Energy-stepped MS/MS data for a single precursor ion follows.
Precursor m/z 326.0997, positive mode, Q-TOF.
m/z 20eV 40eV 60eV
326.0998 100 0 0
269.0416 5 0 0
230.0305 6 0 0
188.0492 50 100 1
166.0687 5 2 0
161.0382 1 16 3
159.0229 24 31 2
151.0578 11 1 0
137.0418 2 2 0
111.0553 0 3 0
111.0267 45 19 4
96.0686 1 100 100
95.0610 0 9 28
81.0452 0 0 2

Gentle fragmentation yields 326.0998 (C14H20N3O2S2+) as the main ion, while stronger fragmentation makes 96.0686 (C5H8N2+) the main ion.
1. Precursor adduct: [M+H]+
2. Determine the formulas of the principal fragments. 161.0382 C5H9N2O2S+; 151.0578 C9H11S+; 111.0267 C6H7S+; 96.0686 C5H8N2+; 95.0610 C5H7N2+
3. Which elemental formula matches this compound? C14H19N3O2S2
4. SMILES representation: CCC1c2ccsc2CCN1S(=O)(=O)c1cnn(C)c1C
